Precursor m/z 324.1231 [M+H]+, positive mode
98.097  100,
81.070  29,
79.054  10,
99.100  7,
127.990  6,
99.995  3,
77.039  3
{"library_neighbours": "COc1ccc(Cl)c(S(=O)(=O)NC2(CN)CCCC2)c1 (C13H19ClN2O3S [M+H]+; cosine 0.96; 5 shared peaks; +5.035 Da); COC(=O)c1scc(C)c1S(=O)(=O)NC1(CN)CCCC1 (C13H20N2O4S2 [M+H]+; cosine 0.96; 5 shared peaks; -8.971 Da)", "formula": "C14H18ClN5O2", "precursor_ion": "C14H19ClN5O2+", "fragments": "127.990 C5H3ClNO+, 99.995 C4H3ClN+, 98.097 C6H12N+, 81.070 C6H9+, 79.054 C6H7+", "name": "4-chloro-N-[(1S,2R)-2-[4-(hydroxymethyl)-1H-1,2,3-triazol-1-yl]cyclohexyl]-1H-pyrrole-2-carboxamide", "smiles": "C1(n2cc(CO)nn2)CCCCC1NC(=O)c1cc(Cl)c[nH]1", "instrument": "Bruker timsTOF Pro 2", "collision_energy": "60 eV", "ccs": "177.2"}
